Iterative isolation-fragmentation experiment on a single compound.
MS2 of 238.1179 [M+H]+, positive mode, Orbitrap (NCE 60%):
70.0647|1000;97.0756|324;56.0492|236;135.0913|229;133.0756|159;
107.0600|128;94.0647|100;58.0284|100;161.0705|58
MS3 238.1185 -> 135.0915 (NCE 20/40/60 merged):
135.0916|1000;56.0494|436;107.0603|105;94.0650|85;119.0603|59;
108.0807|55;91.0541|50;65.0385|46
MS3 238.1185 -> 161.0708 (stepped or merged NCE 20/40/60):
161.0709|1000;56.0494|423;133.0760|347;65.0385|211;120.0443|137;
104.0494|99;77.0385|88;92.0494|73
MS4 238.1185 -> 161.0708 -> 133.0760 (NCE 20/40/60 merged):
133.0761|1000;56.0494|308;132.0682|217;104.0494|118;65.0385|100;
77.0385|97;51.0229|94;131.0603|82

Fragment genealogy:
C11H16N3O3+ -(C3H5NO3)-> C8H11N2+
C11H16N3O3+ -(C2H7NO2)-> C9H9N2O+ -(CO)-> C8H9N2+
State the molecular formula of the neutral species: C11H15N3O3. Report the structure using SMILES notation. Cc1c(C2C(C(=O)O)CC(=O)N2C)cnn1C.
